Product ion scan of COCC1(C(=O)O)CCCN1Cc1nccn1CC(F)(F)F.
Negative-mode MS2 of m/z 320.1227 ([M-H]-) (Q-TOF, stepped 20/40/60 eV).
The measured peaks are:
120.0324|4
122.0279|9
184.0875|9
204.0942|31
224.1000|9
232.1088|6
260.1039|20
280.1108|100
300.1165|46
320.1231|30
